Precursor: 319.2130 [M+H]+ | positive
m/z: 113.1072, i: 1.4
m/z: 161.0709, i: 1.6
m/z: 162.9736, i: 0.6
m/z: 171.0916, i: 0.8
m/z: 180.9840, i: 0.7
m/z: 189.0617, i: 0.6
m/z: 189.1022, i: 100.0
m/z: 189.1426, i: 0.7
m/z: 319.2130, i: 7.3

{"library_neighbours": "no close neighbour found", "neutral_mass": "318.2056", "candidate_formulas": "C17H26N4O2 (+0.5 ppm), C10H26N10S (-1.7 ppm), C12H26F4N4O (+4.6 ppm), C15H31N2O3P (-4.7 ppm); 8 CHNOPSFCl formulas within 5 ppm", "formula": "C17H26N4O2", "fragments": "189.1022 C11H13N2O+", "smiles": "O=C(c1cccnc1N1CCCCC1)N1CCN(CCO)CC1", "instrument": "Orbitrap ID-X", "collision_energy": "30% (normalized)"}
